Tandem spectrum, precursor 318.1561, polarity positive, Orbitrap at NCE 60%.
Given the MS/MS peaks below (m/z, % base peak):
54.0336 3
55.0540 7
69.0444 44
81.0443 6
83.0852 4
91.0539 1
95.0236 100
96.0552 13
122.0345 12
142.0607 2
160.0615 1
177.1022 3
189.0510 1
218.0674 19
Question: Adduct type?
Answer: [M+H]+
Question: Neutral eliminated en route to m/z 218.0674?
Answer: C6H12O
Question: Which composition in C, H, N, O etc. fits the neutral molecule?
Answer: C15H19N5O3
Question: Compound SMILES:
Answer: O=C(O)Cn1ccc(NC(=O)c2cnn(C3CCCCC3)c2)n1
